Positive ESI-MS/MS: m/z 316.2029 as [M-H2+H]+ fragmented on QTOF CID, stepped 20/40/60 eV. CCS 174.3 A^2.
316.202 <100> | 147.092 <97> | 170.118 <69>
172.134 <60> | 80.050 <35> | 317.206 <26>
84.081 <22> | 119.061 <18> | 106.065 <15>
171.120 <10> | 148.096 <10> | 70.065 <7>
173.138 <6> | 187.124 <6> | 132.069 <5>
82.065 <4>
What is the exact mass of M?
317.2103
Formula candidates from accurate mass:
C17H32ClNO2 (-2.8 ppm), C18H27N3O2 (+3.0 ppm), C13H28ClN7 (+5.7 ppm), C13H25F2N7 (-8.4 ppm); 13 CHNOPSFCl formulas within 10 ppm
Provide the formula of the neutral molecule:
C18H27N3O2
Precursor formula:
C18H26N3O2+
Peak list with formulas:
172.134 C9H18NO2+, 170.118 C9H16NO2+, 147.092 C9H11N2+, 119.061 C7H7N2+, 106.065 C7H8N+, 84.081 C5H10N+, 80.050 C5H6N+, 70.065 C4H8N+
Annotated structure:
CCOCC(O)CN1CCCC1c1nc2ccccc2n1CC
